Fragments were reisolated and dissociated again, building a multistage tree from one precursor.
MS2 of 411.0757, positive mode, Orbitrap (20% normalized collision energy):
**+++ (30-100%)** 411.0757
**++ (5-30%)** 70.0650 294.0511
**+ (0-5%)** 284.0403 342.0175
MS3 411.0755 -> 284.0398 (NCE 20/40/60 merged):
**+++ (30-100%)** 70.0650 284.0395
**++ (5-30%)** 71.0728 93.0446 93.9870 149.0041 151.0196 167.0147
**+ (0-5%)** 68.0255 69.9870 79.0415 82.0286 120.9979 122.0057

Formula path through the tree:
C17H17F2N4O2S2+ -(C7H5F2)-> C10H12N4O2S2+
{"adduct": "[M+H]+", "formula": "C17H16F2N4O2S2", "smiles": "N1(S(=O)(=O)c2cccn3c(SCc4cc(F)cc(F)c4)nnc23)CCCC1", "name": "1-[(3-{[(3,5-DIFLUOROPHENYL)METHYL]SULFANYL}-[1,2,4]TRIAZOLO[4,3-A]PYRIDIN-8-YL)SULFONYL]PYRROLIDINE"}
